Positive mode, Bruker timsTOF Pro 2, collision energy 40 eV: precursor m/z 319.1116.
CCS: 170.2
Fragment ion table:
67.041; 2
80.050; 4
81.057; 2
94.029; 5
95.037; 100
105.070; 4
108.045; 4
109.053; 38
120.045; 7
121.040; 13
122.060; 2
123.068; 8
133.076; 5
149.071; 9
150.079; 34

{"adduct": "[M+H]+", "formula": "C16H18N2O3S", "name": "1-(2,4-dimethylbenzenesulfonyl)-3-methyl-1H,2H,3H-pyrido[2,3-b][1,4]oxazine", "smiles": "Cc1ccc(S(=O)(=O)N2CC(C)Oc3ncccc32)c(C)c1"}
